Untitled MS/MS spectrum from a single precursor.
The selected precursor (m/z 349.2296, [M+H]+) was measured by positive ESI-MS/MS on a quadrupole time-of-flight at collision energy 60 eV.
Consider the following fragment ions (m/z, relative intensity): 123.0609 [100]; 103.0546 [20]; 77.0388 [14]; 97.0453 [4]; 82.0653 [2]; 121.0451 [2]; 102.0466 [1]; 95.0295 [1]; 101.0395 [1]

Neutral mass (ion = [M+H]+): 349.2296 - 1.0073 = 348.2223 Da.
Taking C20H29FN2O2 from the 22 candidates at 10 ppm (+2.9 ppm error, RDBE 7).
Going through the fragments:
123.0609 C8H8F+, loss of C12H22N2O2
103.0546 C8H7+, loss of C12H23FN2O2
97.0453 C6H6F+, loss of C14H24N2O2
77.0388 C6H5+, loss of C14H25FN2O2; phenyl
Note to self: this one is C1C(C)OC(C)CN1C(=O)C1CCN(Cc2ccc(F)cc2C)CC1, C20H29FN2O2.
